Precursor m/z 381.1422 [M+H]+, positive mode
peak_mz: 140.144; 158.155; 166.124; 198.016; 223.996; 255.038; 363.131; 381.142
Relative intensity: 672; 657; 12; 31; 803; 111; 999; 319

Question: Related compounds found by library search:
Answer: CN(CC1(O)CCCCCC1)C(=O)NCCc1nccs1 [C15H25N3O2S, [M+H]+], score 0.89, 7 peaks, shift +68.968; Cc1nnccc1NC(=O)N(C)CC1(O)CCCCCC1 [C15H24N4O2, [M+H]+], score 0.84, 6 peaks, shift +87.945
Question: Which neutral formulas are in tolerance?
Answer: C17H24N4O2S2 (+2.3 ppm), C9H20F4N8O2S (-4.4 ppm), C13H28Cl2F2N4S (-8.0 ppm); 125 CHNOPSFCl formulas within 10 ppm
Question: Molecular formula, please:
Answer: C17H24N4O2S2
Question: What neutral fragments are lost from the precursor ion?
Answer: H2O (water) to 363.131
Question: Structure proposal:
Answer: Cc1ccsc1-c1nsc(NC(=O)N(C)CC2(O)CCCCCC2)n1
Question: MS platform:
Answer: Bruker timsTOF Pro 2
Question: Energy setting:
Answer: 20 eV
Question: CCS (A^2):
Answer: 193.7
